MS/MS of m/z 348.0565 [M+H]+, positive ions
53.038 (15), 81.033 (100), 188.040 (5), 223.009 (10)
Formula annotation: C16H14ClN3O2S. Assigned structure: O=C(Cc1csc(Nc2cccc(Cl)c2)n1)NCc1ccco1. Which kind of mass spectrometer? Orbitrap ID-X. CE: NCE 60.
